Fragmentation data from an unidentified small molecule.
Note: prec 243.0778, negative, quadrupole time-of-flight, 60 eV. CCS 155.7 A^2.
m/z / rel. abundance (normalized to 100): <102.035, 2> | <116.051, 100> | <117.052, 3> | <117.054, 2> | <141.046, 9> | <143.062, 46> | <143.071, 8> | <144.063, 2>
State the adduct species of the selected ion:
[M-H]-
Annotated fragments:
143.062 C9H7N2-, 141.046 C9H5N2-
Assign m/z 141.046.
C9H5N2-
Product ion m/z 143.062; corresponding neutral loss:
C4H4O3
Chemical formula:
C13H12N2O3
Determine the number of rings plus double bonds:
9
Name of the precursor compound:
3-[(quinolin-3-yl)carbamoyl]propanoic acid
Predicted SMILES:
O=C(O)CCC(=O)Nc1cnc2ccccc2c1
